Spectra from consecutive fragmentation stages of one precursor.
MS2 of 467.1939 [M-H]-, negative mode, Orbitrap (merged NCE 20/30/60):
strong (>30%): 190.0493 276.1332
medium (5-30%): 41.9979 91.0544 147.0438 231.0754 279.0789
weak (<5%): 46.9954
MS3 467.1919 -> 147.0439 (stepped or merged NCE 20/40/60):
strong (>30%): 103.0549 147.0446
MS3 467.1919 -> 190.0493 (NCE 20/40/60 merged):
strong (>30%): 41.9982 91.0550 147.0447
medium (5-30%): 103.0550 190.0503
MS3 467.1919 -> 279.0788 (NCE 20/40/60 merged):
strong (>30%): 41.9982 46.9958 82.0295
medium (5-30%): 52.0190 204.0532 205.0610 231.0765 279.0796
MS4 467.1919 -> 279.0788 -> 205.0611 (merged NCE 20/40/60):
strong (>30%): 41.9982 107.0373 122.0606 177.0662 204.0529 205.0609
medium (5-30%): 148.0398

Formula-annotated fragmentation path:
C24H27N4O6- -(C17H22NO5)-> C7H5N3O-
C24H27N4O6- -(C16H21O4)-> C8H6N4O2-
Formula: C24H28N4O6
Smiles: O=C(O)C(Cc1ccccc1)NC(=O)N1CCN(C(=O)NC(Cc2ccccc2)C(=O)O)CC1
